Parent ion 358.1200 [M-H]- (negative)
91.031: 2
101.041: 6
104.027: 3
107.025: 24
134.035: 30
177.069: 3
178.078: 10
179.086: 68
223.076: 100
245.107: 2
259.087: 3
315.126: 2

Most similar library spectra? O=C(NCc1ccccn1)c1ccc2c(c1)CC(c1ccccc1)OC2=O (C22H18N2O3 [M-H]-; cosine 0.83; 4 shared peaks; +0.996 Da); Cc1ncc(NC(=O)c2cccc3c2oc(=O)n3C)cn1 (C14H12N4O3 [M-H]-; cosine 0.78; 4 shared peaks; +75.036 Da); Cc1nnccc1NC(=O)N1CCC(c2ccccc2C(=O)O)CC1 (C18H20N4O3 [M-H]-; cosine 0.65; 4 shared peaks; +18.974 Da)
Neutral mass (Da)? 359.1270
Suggest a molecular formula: C21H17N3O3
Formula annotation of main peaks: 223.076 C15H11O2-, 179.086 C14H11-, 178.078 C14H10-, 134.035 C6H4N3O-, 101.041 C8H5-
Q: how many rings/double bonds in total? 15
Which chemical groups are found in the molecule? lactone; amide; benzene ring; pyrimidine
2D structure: O=C(NCc1ncccn1)c1ccc2c(c1)CC(c1ccccc1)OC2=O
Which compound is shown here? 1-oxo-3-phenyl-N-[(pyrimidin-2-yl)methyl]-3,4-dihydro-1H-2-benzopyran-6-carboxamide
MS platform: Bruker timsTOF Pro 2
CE: 40 eV
Collision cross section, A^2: 197.1
